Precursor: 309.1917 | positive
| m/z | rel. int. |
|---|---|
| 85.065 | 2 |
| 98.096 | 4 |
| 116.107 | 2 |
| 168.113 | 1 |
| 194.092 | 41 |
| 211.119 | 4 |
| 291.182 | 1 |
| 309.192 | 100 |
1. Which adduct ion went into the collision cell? [M+H]+
2. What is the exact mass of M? 308.1848
3. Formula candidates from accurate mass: C15H24N4O3 (-1.4 ppm), C9H25N8O2P (+2.0 ppm), C14H28O7 (+3.0 ppm), C15H27ClF2N2 (+4.3 ppm); 7 CHNOPSFCl formulas within 5 ppm
4. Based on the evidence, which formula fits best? C15H24N4O3
5. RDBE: 6
6. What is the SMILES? O=C(Nc1cnn(CC2CCCO2)c1)NC1CCC(O)CC1
7. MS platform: Orbitrap ID-X
8. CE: 20% (normalized)
